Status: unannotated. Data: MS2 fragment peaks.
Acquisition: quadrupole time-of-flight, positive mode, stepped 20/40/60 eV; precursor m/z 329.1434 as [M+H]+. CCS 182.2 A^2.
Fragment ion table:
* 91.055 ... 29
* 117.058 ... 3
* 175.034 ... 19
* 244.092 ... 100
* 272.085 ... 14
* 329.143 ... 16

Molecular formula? C17H20N4OS. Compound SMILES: O=C(NC1CC1)C1CCCN1c1nnc(Cc2ccccc2)s1.
